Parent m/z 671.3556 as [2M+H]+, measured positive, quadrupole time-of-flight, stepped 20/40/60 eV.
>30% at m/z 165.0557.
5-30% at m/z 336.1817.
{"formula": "C18H25NO5", "name": "2-(2,6-dimethylpiperidin-1-yl)-2-oxoethyl 2,6-dimethoxybenzoate", "smiles": "COc1cccc(OC)c1C(=O)OCC(=O)N1C(C)CCCC1C"}
